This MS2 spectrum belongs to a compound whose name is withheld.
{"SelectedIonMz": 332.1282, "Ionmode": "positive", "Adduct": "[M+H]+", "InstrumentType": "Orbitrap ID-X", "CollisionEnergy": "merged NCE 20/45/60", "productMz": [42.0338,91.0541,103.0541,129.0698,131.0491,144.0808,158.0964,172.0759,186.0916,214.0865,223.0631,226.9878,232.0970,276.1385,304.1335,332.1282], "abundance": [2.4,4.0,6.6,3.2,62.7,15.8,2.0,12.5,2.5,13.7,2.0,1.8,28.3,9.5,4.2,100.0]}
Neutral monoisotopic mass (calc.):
331.1208
Parent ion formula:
C21H18NO3+
Which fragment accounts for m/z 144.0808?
C10H10N+
Marker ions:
91.0541 = benzyl/tropylium
Deduce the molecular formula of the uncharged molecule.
C21H17NO3
Structure, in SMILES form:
O=C1CC(c2ccccc2)Cc2[nH]c(=O)c(-c3ccccc3)c(O)c21
